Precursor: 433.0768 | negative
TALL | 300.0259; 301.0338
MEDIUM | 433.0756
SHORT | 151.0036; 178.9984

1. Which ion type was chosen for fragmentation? [M-H]-
2. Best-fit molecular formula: C20H18O11
3. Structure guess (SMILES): O=c1c(OC2OC(CO)C(O)C2O)c(-c2ccc(O)c(O)c2)oc2cc(O)cc(O)c12
4. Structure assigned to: Avicularin
5. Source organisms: Psidium guajava, Polygonum aviculare, Malus pumila, Malus domestica and 60 more
6. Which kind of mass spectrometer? Orbitrap ID-X
7. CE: NCE 30%
